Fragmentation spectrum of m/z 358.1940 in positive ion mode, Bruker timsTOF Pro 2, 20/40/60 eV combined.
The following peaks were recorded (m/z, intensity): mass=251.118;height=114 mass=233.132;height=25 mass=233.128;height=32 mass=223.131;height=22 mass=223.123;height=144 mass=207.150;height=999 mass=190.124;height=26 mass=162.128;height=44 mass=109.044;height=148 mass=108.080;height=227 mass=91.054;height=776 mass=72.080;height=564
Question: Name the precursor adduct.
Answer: [M+H]+
Question: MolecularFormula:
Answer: C20H24FN3O2
Question: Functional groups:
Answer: amide, urea, benzene ring, aryl fluoride
Question: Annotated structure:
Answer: CCCC(NC(=O)NCc1ccc(F)cc1)C(=O)NCc1ccccc1
